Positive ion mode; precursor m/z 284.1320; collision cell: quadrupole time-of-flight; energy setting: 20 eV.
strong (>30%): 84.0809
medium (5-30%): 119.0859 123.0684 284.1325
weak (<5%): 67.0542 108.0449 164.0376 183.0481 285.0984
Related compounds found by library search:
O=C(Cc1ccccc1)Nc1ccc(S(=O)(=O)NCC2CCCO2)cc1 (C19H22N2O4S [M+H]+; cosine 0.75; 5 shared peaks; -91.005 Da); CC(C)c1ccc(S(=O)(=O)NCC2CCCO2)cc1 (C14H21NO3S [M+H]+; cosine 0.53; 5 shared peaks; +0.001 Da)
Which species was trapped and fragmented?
[M+H]+
Mass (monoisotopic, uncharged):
283.1242
Assigned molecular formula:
C14H21NO3S
Calc. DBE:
5
Which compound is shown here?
2,4,6-trimethyl-N-[(oxolan-2-yl)methyl]benzene-1-sulfonamide
Translate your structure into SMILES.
Cc1cc(C)c(S(=O)(=O)NCC2CCCO2)c(C)c1
